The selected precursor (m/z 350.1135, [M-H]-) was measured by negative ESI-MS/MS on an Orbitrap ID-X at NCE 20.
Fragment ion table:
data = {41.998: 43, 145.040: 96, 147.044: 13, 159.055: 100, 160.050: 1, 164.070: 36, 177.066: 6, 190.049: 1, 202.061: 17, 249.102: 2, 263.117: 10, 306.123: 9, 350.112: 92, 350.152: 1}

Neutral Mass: 351.1219
Precursor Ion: C19H16N3O4-
Fragments: 159.055 C9H7N2O-, 145.040 C8H5N2O-, 41.998 CNO-
Diagnostic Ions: 41.998 = cyanate
Formula: C19H17N3O4
Rdbe: 13
Class: Amino acids, peptides, and analogues
Groups: carboxylic acid, amide, benzene ring, pyrimidine
Smiles: O=C(Cn1cnc2ccccc2c1=O)NC(Cc1ccccc1)C(=O)O
